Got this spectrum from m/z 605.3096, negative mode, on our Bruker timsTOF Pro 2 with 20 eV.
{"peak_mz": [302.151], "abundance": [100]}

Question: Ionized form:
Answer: [2M-H]-
Question: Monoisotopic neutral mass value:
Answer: 303.1583
Question: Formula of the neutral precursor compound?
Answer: C16H21N3O3
Question: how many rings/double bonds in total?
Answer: 8
